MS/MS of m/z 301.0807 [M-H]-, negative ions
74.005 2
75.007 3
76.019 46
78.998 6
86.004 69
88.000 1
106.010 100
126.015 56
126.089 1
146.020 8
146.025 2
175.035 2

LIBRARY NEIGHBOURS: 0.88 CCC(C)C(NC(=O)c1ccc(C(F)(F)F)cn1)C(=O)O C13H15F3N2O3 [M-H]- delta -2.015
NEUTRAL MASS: 302.0878
FORMULA: C13H13F3N2O3
PRECURSOR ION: C13H12F3N2O3-
NAME: 2-{1-[3-(trifluoromethyl)pyridine-2-carbonyl]pyrrolidin-2-yl}acetic acid
SMILES: C(F)(F)(F)c1cccnc1C(=O)N1CCCC1CC(=O)O
INSTRUMENT: Bruker timsTOF Pro 2
COLLISION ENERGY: 60 eV
CCS: 164.4
